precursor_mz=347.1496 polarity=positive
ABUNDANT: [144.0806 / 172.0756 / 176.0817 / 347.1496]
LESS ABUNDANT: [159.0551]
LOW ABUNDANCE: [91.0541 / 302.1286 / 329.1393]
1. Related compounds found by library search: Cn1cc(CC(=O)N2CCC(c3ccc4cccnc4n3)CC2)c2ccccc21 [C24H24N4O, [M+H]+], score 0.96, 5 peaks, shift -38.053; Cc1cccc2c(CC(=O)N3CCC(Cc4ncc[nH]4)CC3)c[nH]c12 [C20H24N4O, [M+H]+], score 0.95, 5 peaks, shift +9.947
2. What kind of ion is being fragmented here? [M+H]+
3. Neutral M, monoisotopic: 346.1430
4. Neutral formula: C20H18N4O2
5. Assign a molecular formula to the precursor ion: C20H19N4O2+
6. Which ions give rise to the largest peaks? 329.1393 C20H17N4O+, 176.0817 C9H10N3O+, 172.0756 C11H10NO+, 159.0551 C9H7N2O+, 144.0806 C10H10N+
7. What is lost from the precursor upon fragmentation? H2O (water) to 329.1393
8. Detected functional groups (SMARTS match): amide, benzene ring, indole, furan
9. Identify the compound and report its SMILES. Cn1cc(CC(=O)NCc2nccnc2-c2ccco2)c2ccccc21
10. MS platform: Orbitrap ID-X
11. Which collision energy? 20% (normalized)
